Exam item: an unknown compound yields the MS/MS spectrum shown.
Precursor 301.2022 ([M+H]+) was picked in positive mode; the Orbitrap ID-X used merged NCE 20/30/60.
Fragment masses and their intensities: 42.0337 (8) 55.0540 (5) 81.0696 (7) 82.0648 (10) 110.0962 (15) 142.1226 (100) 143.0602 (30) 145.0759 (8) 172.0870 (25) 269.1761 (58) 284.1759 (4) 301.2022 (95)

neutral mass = 300.1950
fragments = 269.1761 C16H21N4+, 143.0602 C9H7N2+, 142.1226 C8H16NO+
formula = C17H24N4O
smiles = C(OC)C1(CNc2nc3ccccc3nc2C)CCNCC1
